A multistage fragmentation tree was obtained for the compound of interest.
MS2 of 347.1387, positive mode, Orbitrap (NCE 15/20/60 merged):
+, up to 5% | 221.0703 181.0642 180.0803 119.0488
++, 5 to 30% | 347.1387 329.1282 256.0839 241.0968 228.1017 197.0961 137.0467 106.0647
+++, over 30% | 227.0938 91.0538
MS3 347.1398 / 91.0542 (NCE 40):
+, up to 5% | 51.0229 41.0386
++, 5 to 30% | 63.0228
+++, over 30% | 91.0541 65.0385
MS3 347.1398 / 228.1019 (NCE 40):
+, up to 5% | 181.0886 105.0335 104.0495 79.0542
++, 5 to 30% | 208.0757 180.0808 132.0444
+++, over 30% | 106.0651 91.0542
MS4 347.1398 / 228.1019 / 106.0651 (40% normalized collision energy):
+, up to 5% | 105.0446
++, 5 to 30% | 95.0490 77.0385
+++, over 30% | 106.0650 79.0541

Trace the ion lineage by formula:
C21H19N2O3+, minus C14H12N2O3 gives C7H7+
adduct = [M+H]+
formula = C21H18N2O3
smiles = O=C(O)c1ccccc1NN=Cc1ccccc1OCc1ccccc1
